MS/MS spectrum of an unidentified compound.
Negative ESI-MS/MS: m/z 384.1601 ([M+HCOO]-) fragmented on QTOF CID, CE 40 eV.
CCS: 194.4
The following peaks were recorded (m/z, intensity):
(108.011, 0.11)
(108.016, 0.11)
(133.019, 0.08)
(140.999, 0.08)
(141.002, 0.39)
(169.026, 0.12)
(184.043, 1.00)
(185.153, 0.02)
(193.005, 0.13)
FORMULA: C16H25N3O3S
SMILES: CN(C)S(=O)(=O)c1ccc(CNC(=O)NC2CCCCC2)cc1
